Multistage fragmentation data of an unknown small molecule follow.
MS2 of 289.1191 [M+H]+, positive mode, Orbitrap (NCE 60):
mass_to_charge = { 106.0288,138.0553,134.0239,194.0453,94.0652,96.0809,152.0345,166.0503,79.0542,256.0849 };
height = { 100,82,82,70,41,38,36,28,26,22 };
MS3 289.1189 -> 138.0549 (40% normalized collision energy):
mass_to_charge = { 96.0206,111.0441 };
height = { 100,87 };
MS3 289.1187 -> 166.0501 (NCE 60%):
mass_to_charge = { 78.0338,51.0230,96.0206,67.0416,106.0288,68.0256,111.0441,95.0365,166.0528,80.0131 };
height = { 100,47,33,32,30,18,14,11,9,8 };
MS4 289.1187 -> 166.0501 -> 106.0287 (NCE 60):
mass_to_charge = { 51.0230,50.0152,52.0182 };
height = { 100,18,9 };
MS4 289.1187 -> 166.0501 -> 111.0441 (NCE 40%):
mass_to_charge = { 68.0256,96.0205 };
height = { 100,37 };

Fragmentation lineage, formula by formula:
C15H17N2O4+ -(C8H9NO2)-> C7H8NO2+
C15H17N2O4+ -(C7H9NO)-> C8H8NO3+ -(C2H4O2)-> C6H4NO+
C15H17N2O4+ -(C7H9NO)-> C8H8NO3+ -(C2HNO)-> C6H7O2+
Formula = C15H16N2O4
Class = Organoheterocyclic compounds > Benzodiazepines > 1,4-benzodiazepines
Smiles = CC=C1CC2C(=O)Nc3cc(O)c(OC)cc3C(=O)N2C1
Name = Oxotomaymycin
Reported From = Streptomyces achromogenes
